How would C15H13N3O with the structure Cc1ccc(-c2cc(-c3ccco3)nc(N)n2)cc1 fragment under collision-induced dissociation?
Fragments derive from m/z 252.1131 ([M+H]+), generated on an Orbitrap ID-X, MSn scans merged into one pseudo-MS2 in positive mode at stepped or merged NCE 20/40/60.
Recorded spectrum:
MZ=65.0385 | rel=11
MZ=91.0542 | rel=15 | id=C7H7+
MZ=115.0542 | rel=4
MZ=139.0543 | rel=6
MZ=143.0604 | rel=22
MZ=150.0464 | rel=7
MZ=152.0621 | rel=13
MZ=164.0496 | rel=5
MZ=165.0700 | rel=21
MZ=166.0652 | rel=5
MZ=166.0779 | rel=4
MZ=167.0731 | rel=6
MZ=180.0810 | rel=17
MZ=192.0683 | rel=18 | id=C13H8N2+
MZ=235.0867 | rel=16 | id=C15H11N2O+
MZ=252.1131 | rel=100 | id=C15H14N3O+
